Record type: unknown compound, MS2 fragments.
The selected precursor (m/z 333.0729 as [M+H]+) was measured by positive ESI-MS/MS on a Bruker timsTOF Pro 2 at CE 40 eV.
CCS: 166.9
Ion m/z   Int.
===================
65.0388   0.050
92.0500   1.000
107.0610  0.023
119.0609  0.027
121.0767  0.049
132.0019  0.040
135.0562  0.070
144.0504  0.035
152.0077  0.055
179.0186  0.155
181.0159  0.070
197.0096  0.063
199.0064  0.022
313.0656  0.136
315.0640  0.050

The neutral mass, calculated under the [M+H]+ assumption, is 333.0729 - 1.0073 = 332.0656 Da.
Elemental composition C13H12ClF3N4O (+1.4 ppm, RDBE 8), picked from 96 formulas within 10 ppm.
Annotated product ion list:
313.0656 C13H12ClF2N4O+, loss of hydrogen fluoride (FH)
197.0096 C6H5ClF3N2+, loss of C7H8N2O
179.0186 C6H6ClF2N2+, loss of C7H7FN2O
135.0562 C7H7N2O+, loss of C6H6ClF3N2
92.0500 C6H6N+, loss of C7H7ClF3N3O
Bond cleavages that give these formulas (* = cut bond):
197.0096 *Cn1nc(C(F)(F)F)c(Cl)c1C
135.0562 *C(=O)NCc1cccnc1
92.0500 *Cc1cccnc1
Verdict: Cc1c(Cl)c(C(F)(F)F)nn1CC(=O)NCc1cccnc1 (formula C13H12ClF3N4O).
